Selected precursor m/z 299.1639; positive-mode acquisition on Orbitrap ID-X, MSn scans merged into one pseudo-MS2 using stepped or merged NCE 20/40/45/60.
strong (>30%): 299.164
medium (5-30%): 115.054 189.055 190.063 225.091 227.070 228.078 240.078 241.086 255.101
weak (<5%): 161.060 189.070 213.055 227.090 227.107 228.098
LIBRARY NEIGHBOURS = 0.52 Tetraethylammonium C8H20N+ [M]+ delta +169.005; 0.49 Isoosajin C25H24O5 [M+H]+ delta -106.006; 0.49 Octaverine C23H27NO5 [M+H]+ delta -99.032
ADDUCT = [M+H-H2O]+
NEUTRAL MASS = 316.1675
CANDIDATE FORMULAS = C17H26F2OS (-0.2 ppm), C19H24O4 (-0.9 ppm), C14H24F4O3 (+3.3 ppm), C14H27F3O2S (-3.8 ppm), C12H21F5N4 (-4.6 ppm); 17 CHNOPSFCl formulas within 5 ppm
FORMULA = C19H24O4
FRAGMENTS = 255.101 C16H15O3+; 241.086 C15H13O3+; 240.078 C15H12O3+; 228.078 C14H12O3+; 227.070 C14H11O3+; 225.091 C15H13O2+; 189.055 C11H9O3+; 115.054 C9H7+
NP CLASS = Polyketides > Aromatic polyketides
SMILES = CCC(C)C=C(C)C=CC(=O)Cc1cc(O)c(C)c(O)c1C=O
NAME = 6-[(3E,5E,7S)-5,7-dimethyl-2-oxonona-3,5-dienyl]-2,4-dihydroxy-3-methylbenzaldehyde
MAIN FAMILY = Trichocomaceae
